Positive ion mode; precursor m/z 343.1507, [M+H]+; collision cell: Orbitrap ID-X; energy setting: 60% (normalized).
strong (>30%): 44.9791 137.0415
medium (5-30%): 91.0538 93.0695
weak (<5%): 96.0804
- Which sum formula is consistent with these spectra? C16H26N2O2S2
- Report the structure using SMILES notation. CCS(=O)(=O)NCC1CCN(Cc2ccccc2SC)CC1
